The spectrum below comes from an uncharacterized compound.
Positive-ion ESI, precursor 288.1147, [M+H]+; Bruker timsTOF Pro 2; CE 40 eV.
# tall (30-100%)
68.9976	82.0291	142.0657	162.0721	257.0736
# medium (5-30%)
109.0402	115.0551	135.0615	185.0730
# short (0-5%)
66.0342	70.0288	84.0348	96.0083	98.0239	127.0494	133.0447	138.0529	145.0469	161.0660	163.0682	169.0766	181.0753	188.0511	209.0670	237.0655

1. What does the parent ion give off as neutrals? CH5N (methylamine) to 257.0736
2. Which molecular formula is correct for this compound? C15H14FN3O2
3. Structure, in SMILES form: CNC(=O)c1cnc(C=Cc2cc(C)ccc2F)[nH]c1=O
